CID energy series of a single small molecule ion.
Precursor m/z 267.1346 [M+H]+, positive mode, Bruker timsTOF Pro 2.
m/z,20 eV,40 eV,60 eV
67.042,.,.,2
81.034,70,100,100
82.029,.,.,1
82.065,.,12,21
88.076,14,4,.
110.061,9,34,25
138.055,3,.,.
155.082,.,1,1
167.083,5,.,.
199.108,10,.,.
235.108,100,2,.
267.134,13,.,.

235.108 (C12H15N2O3+) rules the low-energy spectrum, and 81.034 (C5H5O+) rules the high-energy one.
MS2 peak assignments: 235.108 C12H15N2O3+; 110.061 C6H8NO+; 88.076 C4H10NO+; 82.065 C5H8N+; 81.034 C5H5O+
Composition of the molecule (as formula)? C13H18N2O4
Best-matching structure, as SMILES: COCCN1CC(C(=O)NCc2ccco2)CC1=O
